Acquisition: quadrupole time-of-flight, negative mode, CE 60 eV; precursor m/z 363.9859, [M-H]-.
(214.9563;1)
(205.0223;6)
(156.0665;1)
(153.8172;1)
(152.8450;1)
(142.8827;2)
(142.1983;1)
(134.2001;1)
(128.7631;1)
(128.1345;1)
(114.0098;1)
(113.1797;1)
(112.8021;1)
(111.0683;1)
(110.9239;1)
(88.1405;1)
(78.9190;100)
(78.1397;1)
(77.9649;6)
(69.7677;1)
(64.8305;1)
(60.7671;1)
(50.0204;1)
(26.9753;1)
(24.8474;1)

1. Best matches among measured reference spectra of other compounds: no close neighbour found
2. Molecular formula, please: C12H16BrNO5S
3. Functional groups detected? carboxylic acid; methoxy; sulfonamide; benzene ring; aryl bromide
4. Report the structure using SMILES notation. CCCC(NS(=O)(=O)c1ccc(OC)cc1Br)C(=O)O
5. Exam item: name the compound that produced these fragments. 2-(2-bromo-4-methoxybenzenesulfonamido)pentanoic acid
